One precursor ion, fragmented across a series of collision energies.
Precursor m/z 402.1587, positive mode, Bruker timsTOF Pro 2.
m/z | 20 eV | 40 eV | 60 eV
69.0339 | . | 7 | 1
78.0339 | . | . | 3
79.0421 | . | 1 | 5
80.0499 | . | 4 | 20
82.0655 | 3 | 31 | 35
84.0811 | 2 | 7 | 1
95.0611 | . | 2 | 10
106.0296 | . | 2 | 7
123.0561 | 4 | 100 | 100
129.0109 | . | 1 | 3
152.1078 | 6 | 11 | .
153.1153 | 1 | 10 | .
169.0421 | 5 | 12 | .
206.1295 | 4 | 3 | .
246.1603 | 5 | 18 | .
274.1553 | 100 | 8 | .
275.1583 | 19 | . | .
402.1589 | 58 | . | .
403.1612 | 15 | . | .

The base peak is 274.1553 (C15H20N3O2+) when the collision energy is low and 123.0561 (C6H7N2O+) when it is high.
{"adduct": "[M+H]+", "formula": "C21H24ClN3O3", "smiles": "CC(C)(Oc1ccc(Cl)cc1)C(=O)N1CCC(NC(=O)c2ccncc2)CC1"}
